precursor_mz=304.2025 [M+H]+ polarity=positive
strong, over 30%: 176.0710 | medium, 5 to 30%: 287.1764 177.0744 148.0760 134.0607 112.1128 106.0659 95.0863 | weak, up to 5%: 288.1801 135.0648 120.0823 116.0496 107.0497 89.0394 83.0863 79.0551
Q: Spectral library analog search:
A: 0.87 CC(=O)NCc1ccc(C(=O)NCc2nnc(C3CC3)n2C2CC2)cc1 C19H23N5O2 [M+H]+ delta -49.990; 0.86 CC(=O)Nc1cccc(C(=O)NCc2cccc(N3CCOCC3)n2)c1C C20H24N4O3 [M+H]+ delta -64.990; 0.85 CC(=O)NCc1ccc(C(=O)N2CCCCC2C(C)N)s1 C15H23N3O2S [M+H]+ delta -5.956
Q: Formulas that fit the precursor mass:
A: C10H25N9S (-0.5 ppm), C17H25N3O2 (+1.8 ppm), C14H29N3O2S (-9.3 ppm); 10 CHNOPSFCl formulas within 10 ppm
Q: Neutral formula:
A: C17H25N3O2
Q: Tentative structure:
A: CC(=O)NCc1ccc(C(=O)N2CCCC(C)C2CN)cc1
Q: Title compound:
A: N-({4-[2-(aminomethyl)-3-methylpiperidine-1-carbonyl]phenyl}methyl)acetamide
Q: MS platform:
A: Bruker timsTOF Pro 2
Q: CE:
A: 40 eV
Q: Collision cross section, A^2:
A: 184.3
